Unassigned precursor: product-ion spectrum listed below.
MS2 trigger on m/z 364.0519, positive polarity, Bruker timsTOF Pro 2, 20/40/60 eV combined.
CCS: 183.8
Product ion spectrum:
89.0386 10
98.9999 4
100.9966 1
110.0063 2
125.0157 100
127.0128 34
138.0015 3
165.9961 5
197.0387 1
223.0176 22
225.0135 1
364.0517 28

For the [M+H]+ case the neutral comes to 364.0519 - 1.0073 = 363.0446 Da.
Taking C16H14ClN3O3S from the 136 candidates at 10 ppm (+0.5 ppm error, RDBE 11).
So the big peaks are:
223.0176 C9H7N2O3S+, loss of C7H8ClN
165.9961 C7H4NO2S+, loss of C9H11ClN2O
125.0157 C7H6Cl+, loss of C9H9N3O3S; chlorobenzyl
89.0386 C7H5+, loss of C9H10ClN3O3S
The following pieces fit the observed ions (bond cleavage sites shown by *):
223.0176 *C(=O)c1cc2c(=O)n(C)c(=O)n(C)c2s1
125.0157 *Cc1ccccc1Cl
89.0386 *Cc1ccccc1*
Assigned: N-[(2-chlorophenyl)methyl]-1,3-dimethyl-2,4-dioxo-1H,2H,3H,4H-thieno[2,3-d]pyrimidine-6-carboxamide / C16H14ClN3O3S / Cn1c(=O)c2cc(C(=O)NCc3ccccc3Cl)sc2n(C)c1=O
